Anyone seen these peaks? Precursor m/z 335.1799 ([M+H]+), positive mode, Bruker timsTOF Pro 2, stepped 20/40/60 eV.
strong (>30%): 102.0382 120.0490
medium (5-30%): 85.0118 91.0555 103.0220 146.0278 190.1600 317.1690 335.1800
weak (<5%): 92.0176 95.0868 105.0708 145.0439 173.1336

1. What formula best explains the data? C18H26N2O2S
2. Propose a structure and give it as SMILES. O=C(NCC1(Cc2ccccc2)CCCC1)NC1CCS(=O)C1
3. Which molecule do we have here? 3-[(1-benzylcyclopentyl)methyl]-1-(1-oxo-1lambda4-thiolan-3-yl)urea
